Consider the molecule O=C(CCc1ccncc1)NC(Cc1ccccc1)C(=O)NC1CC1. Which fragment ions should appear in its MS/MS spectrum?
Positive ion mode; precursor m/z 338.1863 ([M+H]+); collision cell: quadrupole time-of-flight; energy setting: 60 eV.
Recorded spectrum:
mz: 77.039 | int: 112 | annotation: C6H5+
mz: 78.034 | int: 54 | annotation: C5H4N+
mz: 79.055 | int: 50 | annotation: C6H7+
mz: 93.070 | int: 54 | annotation: C7H9+
mz: 103.054 | int: 286 | annotation: C8H7+
mz: 106.065 | int: 999 | annotation: C7H8N+
mz: 120.081 | int: 615 | annotation: C8H10N+
mz: 134.060 | int: 214 | annotation: C8H8NO+
Collision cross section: 181.7
